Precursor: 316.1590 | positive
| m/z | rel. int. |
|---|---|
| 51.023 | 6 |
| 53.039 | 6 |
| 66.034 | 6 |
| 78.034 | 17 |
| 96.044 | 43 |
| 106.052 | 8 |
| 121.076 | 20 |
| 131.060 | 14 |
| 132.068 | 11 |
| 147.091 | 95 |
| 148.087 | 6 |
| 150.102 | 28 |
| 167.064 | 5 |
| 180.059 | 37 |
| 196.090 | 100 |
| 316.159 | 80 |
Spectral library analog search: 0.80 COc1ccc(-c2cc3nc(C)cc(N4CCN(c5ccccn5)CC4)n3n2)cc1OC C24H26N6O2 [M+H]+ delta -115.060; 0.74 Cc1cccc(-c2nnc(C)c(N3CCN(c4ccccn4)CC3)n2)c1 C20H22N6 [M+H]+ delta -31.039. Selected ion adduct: [M+H]+. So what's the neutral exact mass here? 315.1518. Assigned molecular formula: C16H21N5S. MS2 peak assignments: 196.090 C9H14N3S+, 180.059 C8H10N3S+, 147.091 C9H11N2+. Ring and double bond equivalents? 9. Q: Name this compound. 4,5-dimethyl-2-(methylsulfanyl)-6-[4-(pyridin-2-yl)piperazin-1-yl]pyrimidine. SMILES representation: CSc1nc(C)c(C)c(N2CCN(c3ccccn3)CC2)n1. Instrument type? Orbitrap ID-X, MSn scans merged into one pseudo-MS2. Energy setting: NCE 20/40/45/60 merged.
